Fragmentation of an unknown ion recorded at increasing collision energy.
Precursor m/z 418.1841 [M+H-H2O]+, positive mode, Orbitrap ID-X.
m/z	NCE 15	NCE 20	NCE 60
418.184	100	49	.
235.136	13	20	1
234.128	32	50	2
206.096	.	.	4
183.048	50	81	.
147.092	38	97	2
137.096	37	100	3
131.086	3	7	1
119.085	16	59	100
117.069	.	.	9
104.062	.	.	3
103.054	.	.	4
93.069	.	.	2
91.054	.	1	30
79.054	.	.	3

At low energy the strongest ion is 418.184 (C26H28NO2S+), but at high energy 119.085 (C9H11+) outgrows it.
Fragment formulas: 235.136 C17H17N+, 234.128 C17H16N+, 183.048 C9H11O2S+, 119.085 C9H11+, 91.054 C7H7+
Which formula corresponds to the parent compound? C26H29NO3S
What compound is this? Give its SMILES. Cc1cc(C)c(S(=O)(=O)N2CCCC2C(O)(c2ccccc2)c2ccccc2)c(C)c1
